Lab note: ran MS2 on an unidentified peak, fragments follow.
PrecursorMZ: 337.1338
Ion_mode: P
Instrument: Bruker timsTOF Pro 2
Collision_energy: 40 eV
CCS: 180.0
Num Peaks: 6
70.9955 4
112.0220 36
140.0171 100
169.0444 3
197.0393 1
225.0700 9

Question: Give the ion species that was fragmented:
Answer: [M+H]+
Question: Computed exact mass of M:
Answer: 336.1256
Question: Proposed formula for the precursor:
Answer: C15H21N4O3S+
Question: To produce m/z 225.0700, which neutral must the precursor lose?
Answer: C5H8N2O
Question: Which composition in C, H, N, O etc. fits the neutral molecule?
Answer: C15H20N4O3S
Question: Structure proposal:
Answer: Cc1nc(C)c(C(=O)N2CCOC(c3nnc(C(C)C)o3)C2)s1
